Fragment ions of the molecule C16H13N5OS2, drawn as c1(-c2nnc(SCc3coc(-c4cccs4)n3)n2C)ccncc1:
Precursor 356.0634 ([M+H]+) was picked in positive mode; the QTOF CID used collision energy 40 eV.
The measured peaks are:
m/z (Th) & Relative & assignment \\
164.017 & 71 & C8H6NOS+ \\
136.022 & 197 & C7H6NS+ \\
111.007 & 46 &  \\
109.011 & 999 &  \\
Ion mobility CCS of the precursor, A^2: 182.2
